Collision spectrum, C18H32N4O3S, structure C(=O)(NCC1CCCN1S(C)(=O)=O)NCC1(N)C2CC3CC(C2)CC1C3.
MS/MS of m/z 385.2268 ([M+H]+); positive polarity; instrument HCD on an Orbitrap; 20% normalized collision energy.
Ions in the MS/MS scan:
Ion m/z	int
152.118	14
164.143	14
179.085	54
181.169	36
368.200	60
385.226	100
